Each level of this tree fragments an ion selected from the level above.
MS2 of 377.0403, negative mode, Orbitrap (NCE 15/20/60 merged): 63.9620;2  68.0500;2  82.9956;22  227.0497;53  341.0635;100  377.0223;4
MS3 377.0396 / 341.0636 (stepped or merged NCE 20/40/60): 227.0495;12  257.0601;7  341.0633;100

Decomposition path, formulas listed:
C14H18ClN2O4S2-, minus ClH gives C14H17N2O4S2-
Q: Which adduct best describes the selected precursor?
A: [M+Cl]-
Q: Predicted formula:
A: C14H18N2O4S2
Q: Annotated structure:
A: Cc1noc(C)c1S(=O)(=O)NC1(c2cccs2)CCOCC1
